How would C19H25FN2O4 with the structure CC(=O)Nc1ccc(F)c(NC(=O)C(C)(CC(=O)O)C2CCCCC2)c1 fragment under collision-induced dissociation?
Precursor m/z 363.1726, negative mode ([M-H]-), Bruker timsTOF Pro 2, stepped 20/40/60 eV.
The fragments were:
dominant (above 30% of base peak): m/z 125.053 167.062 195.102
intermediate (5-30%): m/z 104.038 151.113 363.173
